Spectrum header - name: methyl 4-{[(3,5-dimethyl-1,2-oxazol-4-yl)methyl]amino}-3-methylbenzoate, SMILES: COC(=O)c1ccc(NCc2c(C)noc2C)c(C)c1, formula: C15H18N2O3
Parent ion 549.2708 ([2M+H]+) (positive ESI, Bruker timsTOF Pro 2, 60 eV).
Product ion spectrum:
+++ [above 30% of base peak] | 110.061 [C6H8NO+]
++ [5-30%] | 68.050 [C4H6N+],82.065 [C5H8N+],134.061 [C8H8NO+],166.086 [C9H12NO2+],243.112 [C14H15N2O2+]
+ [below 5%] | 122.098 [C8H12N+],157.089
